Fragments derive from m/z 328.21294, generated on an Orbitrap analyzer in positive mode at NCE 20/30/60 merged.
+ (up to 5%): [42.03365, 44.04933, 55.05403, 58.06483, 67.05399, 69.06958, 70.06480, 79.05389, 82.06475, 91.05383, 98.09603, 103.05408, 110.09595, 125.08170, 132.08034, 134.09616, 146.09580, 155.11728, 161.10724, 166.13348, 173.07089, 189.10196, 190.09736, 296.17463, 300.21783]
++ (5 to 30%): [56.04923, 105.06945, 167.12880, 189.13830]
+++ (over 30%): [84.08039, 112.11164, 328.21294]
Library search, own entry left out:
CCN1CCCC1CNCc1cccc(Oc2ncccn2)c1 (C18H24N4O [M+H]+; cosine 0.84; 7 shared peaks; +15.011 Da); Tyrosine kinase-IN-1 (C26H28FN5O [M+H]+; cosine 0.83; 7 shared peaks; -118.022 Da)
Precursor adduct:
[M+H]+
Candidate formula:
C18H25N5O
Label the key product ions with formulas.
112.11164 C7H14N+, 105.06945 C8H9+, 84.08039 C5H10N+
What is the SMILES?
CCN1CCCC(NC(=O)c2cn(CCc3ccccc3)nn2)C1
